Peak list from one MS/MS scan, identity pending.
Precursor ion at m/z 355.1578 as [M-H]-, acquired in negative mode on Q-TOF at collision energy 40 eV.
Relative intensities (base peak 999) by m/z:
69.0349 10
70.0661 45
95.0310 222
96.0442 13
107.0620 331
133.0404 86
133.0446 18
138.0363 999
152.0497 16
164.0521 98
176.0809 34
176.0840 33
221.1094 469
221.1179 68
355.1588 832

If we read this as [M-H]-, the neutral should be 355.1578 + 1.0073 = 356.1651 Da.
Accurate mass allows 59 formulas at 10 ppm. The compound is C19H21FN4O2 (+0.6 ppm, 11 rings plus double bonds).
Observed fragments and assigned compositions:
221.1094 C12H14FN2O-, loss of C7H6N2O
164.0521 C9H7FNO-, loss of C10H13N3O
138.0363 C7H5FNO-, loss of C12H15N3O
133.0404 C7H5N2O-, loss of C12H15FN2O
107.0620 C6H7N2-, loss of C13H13FN2O2
95.0310 C6H4F-, loss of C13H16N4O2
70.0661 C4H8N-, loss of C15H12FN3O2
Substructures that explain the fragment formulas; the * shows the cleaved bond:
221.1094 *N1CCCN(C(=O)c2ccc(F)cc2)CC1
138.0363 *N(*)C(=O)c1ccc(F)cc1
133.0404 *C(=O)c1c[nH]nc1C1CC1
107.0620 *c1c[nH]nc1C1CC1
Output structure O=C(c1ccc(F)cc1)N1CCCN(C(=O)c2c[nH]nc2C2CC2)CC1, formula C19H21FN4O2.
